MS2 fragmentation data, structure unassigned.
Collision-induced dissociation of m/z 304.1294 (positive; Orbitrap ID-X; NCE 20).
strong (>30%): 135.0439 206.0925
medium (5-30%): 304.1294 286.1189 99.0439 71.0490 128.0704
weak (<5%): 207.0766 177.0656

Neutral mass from [M+H]+: 304.1294 - 1.0073 = 303.1221 Da.
Got 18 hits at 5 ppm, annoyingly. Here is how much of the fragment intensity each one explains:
C15H17N3O4 +0.7 ppm, 100%
C12H18FN3O5 -3.1 ppm, 64%
C10H18ClN7O2 +3.5 ppm, 65%
C9H18N7O3P +4.1 ppm, 93%
Since C15H17N3O4 explains more fragment intensity than any rival, it was chosen (+0.7 ppm, RDBE 9).
Key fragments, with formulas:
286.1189 C15H16N3O3+, loss of water (H2O)
206.0925 C10H12N3O2+, loss of C5H6O2
128.0704 C6H10NO2+, loss of C9H8N2O2
99.0439 C5H7O2+, loss of C10H11N3O2
71.0490 C4H7O+, loss of C11H11N3O3
Pretty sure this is N-{[5-(4-METHOXYPHENYL)-1,2,4-OXADIAZOL-3-YL]METHYL}OXOLANE-3-CARBOXAMIDE, C15H17N3O4, SMILES c1cc(-c2nc(CNC(=O)C3CCOC3)no2)ccc1OC.
